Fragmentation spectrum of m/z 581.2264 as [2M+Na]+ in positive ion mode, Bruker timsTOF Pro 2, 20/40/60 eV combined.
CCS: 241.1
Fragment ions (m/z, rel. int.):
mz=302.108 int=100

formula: C14H15F2N3O
rdbe: 8
